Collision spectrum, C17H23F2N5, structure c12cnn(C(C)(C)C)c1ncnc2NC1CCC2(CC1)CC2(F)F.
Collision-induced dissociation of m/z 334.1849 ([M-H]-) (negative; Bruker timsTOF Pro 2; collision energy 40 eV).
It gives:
**TALL (30-100%)** 284.189 [C16H22N5-]	216.126 [C11H14N5-]	190.110 [C9H12N5-]	134.048 [C5H4N5-]
**MEDIUM (5-30%)** 334.186 [C17H22F2N5-]	278.123 [C13H14F2N5-]	228.126 [C12H14N5-]	189.114 [C10H13N4-]	160.063 [C7H6N5-]	158.047 [C7H4N5-]	133.039 [C5H3N5-]
**SHORT (0-5%)** 294.171 [C17H20N5-]	133.052	107.036
